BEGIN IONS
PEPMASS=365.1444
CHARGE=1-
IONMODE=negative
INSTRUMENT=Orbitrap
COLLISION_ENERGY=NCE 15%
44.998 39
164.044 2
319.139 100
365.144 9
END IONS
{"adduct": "[M+HCOO]-", "formula": "C13H19F3N4O2", "neutral_losses": "CH2O2 (formic acid from the adduct) to 319.139", "smiles": "CC1(C)CC(NC(=O)Nc2cnn(CC(F)(F)F)c2)CCO1"}
